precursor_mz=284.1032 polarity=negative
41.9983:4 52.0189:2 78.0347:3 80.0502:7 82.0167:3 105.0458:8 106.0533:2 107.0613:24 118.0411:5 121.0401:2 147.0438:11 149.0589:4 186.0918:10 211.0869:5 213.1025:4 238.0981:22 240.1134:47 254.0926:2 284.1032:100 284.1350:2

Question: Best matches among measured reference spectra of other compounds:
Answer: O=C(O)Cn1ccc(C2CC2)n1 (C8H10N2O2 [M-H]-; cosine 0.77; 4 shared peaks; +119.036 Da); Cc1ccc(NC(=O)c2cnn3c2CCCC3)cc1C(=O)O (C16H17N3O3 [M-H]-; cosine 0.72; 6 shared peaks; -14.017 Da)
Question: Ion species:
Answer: [M-H]-
Question: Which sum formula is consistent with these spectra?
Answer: C15H15N3O3
Question: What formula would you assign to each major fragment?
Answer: 240.1134 C14H14N3O-; 238.0981 C14H12N3O-; 211.0869 C13H11N2O-; 147.0438 C7H5N3O-; 118.0411 C6H4N3-
Question: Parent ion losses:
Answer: CO2 (carbon dioxide) to 240.1134, CH2O2 (formic acid (or H2O + CO)) to 238.0981
Question: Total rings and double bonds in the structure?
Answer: 10
Question: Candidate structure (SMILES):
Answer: O=C(O)CCN(Cc1ccccc1)C(=O)c1ccnnc1
Question: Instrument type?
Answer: Orbitrap ID-X, MSn scans merged into one pseudo-MS2
Question: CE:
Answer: merged NCE 20/30/40/60
